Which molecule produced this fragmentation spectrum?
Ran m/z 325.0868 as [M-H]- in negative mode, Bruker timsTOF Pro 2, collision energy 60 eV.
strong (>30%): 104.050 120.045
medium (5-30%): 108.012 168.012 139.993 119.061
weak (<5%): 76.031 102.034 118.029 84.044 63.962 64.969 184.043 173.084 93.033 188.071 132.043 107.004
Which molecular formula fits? C14H18N2O5S. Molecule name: 1-({[4-(ethylsulfamoyl)phenyl]methyl}carbamoyl)cyclopropane-1-carboxylic acid. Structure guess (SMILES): CCNS(=O)(=O)c1ccc(CNC(=O)C2(C(=O)O)CC2)cc1.
